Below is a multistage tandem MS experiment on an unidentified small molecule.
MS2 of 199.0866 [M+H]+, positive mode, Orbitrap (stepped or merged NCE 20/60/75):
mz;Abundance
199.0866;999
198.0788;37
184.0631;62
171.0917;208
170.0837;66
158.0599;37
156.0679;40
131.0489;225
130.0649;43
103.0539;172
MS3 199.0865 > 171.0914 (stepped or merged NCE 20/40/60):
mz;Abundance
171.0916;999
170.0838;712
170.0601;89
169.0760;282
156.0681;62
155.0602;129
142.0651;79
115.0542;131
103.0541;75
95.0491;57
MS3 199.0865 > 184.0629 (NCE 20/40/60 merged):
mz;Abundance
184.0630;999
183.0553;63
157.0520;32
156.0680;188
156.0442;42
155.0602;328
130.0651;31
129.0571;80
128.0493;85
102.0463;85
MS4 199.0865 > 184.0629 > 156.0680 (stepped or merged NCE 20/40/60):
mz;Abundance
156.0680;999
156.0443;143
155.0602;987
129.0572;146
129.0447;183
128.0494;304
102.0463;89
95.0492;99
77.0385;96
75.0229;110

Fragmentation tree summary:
C12H11N2O+ -(CO)-> C11H11N2+
C12H11N2O+ -(CH3)-> C11H8N2O+ -(CO)-> C10H8N2+
1. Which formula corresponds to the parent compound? C12H10N2O
2. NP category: Alkaloids; Tryptophan alkaloids
3. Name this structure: Harmol
4. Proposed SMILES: [nH]1ccc2c([nH]c3cc(=O)ccc32)c1C
